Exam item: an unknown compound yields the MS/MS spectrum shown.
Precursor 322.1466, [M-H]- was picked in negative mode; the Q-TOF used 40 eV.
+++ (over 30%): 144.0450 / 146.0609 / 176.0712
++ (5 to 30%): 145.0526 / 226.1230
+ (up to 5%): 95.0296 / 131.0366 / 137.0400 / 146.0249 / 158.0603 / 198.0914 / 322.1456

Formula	C17H22FNO4
Smiles	COC(C)(C(=O)N1CCC(CC(=O)O)CC1)c1ccccc1F
Name	2-{1-[2-(2-fluorophenyl)-2-methoxypropanoyl]piperidin-4-yl}acetic acid
